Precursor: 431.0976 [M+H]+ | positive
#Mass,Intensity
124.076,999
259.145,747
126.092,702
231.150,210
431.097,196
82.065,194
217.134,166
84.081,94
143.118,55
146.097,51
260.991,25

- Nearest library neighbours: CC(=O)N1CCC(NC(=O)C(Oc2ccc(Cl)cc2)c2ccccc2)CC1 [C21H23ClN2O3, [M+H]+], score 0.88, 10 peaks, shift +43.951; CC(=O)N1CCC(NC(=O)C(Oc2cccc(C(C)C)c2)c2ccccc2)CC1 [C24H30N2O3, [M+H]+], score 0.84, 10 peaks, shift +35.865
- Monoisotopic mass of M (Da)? 430.0892
- Suggest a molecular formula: C21H23BrN2O3
- Annotated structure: CC(=O)N1CCC(NC(=O)C(Oc2ccccc2Br)c2ccccc2)CC1
- Which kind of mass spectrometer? Bruker timsTOF Pro 2
- CE: 20 eV
- Collision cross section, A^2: 190.4
